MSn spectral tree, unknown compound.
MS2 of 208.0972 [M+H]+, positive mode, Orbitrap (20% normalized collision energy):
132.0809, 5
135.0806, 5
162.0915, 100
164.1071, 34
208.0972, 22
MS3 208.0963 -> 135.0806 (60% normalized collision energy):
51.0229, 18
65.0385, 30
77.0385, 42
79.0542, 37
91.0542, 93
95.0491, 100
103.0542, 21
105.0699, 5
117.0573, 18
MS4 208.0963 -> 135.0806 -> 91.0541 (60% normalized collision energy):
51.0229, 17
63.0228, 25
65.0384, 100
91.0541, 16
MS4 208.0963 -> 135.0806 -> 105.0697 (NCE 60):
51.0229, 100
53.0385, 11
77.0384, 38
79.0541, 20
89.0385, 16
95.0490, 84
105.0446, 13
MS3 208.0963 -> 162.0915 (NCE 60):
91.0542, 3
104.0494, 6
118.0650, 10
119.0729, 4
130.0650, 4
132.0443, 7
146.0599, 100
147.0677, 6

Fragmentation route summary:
C11H14NO3+ -(C2H3NO2)-> C9H11O+ -(C2H4O)-> C7H7+
C11H14NO3+ -(C2H3NO2)-> C9H11O+ -(CH2O)-> C8H9+
C11H14NO3+ -(CH2O2)-> C10H12NO+
- Best-fit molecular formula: C11H13NO3
- Structural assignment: COc1cccc2c1CCNC2C(=O)O
